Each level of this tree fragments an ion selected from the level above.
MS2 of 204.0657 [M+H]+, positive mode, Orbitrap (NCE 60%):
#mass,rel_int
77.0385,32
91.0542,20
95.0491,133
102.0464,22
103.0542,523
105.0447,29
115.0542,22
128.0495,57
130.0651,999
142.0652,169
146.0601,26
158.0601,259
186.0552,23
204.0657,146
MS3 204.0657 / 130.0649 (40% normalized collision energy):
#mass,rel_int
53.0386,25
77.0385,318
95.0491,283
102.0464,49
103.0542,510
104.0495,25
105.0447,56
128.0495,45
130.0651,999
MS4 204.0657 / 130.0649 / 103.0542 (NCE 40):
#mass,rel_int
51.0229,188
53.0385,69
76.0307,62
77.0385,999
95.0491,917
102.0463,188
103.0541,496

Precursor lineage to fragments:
C11H10NO3+, minus C2H2O3 gives C9H8N+, minus CHN gives C8H7+
Question: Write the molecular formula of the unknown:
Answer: C11H9NO3
Question: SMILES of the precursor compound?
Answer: Cc1cccc2c(=O)c(C(=O)O)c[nH]c12
